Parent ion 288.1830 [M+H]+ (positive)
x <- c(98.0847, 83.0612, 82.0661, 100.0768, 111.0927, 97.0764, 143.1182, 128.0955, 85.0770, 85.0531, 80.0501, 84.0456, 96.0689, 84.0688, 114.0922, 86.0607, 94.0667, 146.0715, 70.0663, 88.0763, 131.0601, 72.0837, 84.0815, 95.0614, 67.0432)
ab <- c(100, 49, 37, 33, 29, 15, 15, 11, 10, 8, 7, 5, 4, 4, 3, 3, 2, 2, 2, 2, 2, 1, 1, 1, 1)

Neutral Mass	287.1746
Formula	C15H21N5O
Smiles	COCC1CNCCN1Cc1ncnn1-c1ccccc1
Instrument	Bruker timsTOF Pro 2
Collision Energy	60 eV
